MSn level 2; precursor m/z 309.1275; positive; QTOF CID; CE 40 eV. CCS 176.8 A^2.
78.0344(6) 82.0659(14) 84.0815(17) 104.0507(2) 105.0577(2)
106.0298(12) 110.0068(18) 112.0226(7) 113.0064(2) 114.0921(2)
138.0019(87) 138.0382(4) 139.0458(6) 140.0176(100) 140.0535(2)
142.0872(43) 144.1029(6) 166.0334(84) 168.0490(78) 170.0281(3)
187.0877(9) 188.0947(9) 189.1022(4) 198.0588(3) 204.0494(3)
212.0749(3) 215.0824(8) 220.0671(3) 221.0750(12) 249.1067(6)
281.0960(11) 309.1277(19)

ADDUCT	[M+H]+
NEUTRAL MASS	308.1195
CANDIDATE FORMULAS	C10H15F3N6O2 (-2.1 ppm), C15H20N2O3S (+2.5 ppm), C20H17FO2 (-3.4 ppm), C15H20F4S (-6.4 ppm), C17H21ClO3 (+7.5 ppm); 41 CHNOPSFCl formulas within 10 ppm
FORMULA	C15H20N2O3S
DIAGNOSTIC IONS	84.0815 = tetrahydropyridinium (piperidine type)
SMILES	CCSc1ccc(C(=O)N2CCCCC2C(=O)OC)cn1
